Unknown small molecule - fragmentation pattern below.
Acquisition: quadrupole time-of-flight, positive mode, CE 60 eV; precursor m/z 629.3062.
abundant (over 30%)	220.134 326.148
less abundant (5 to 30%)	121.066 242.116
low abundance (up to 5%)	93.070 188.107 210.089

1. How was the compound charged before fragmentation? [2M+Na]+
2. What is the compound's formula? C16H21N3O3
3. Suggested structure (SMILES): COC1CC(c2nnc(C)o2)N(Cc2ccc(CO)cc2)C1
